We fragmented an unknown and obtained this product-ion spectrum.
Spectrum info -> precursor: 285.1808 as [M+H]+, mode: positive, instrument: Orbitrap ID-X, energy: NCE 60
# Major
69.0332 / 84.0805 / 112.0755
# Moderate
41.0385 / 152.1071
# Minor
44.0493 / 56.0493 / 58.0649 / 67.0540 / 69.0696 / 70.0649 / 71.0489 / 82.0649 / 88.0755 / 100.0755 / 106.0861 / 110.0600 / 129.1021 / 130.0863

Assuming [M+H]+, subtracting the adduct gives 285.1808 - 1.0073 = 284.1735 Da for the neutral.
Even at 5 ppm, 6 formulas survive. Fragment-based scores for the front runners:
C14H24N2O4 -0.3 ppm, 100%
C12H26F2N2OS +0.5 ppm, 52%
C8H25N6O3P +3.3 ppm, 56%
Highest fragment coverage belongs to C14H24N2O4, which deviates by -0.3 ppm and has RDBE 4.
Which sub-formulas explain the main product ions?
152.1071 C9H14NO+, loss of C5H11NO3
112.0755 C6H10NO+, loss of C8H15NO3
84.0805 C5H10N+, loss of C9H15NO4; tetrahydropyridinium (piperidine type)
70.0649 C4H8N+, loss of C10H17NO4
69.0332 C4H5O+, loss of C10H20N2O3
56.0493 C3H6N+, loss of C11H19NO4
41.0385 C3H5+, loss of C11H20N2O4
Pretty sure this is C1CC(C(=O)NCC(C)(O)CO)CN(C(=O)C2CC2)C1 - formula checks out as C14H24N2O4.
